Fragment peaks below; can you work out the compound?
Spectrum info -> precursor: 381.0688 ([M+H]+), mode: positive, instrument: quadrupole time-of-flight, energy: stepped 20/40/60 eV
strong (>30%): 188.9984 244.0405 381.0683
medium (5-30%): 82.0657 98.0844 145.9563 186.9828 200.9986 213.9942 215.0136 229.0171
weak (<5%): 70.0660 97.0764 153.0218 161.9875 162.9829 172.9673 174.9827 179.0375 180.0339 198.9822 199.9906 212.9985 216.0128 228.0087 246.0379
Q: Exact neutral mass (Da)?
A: 380.0607
Q: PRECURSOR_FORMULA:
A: C17H16Cl2FN4O+
Q: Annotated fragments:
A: 244.0405 C10H12Cl2N3+; 215.0136 C9H9Cl2N2+; 200.9986 C8H7Cl2N2+; 188.9984 C7H7Cl2N2+; 186.9828 C7H5Cl2N2+; 145.9563 C5H2Cl2N+; 98.0844 C5H10N2+; 82.0657 C5H8N+
Q: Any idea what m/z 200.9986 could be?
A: C8H7Cl2N2+
Q: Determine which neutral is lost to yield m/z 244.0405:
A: C7H4FNO
Q: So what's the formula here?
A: C17H15Cl2FN4O
Q: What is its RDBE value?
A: 11
Q: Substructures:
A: tertiary amine, aniline nitrogen, benzene ring, pyridine, piperazine, aryl fluoride, aryl chloride
Q: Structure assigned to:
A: 2-{[4-(3,5-dichloropyridin-2-yl)piperazin-1-yl]methyl}-5-fluoro-1,3-benzoxazole
Q: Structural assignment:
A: Fc1ccc2oc(CN3CCN(c4ncc(Cl)cc4Cl)CC3)nc2c1
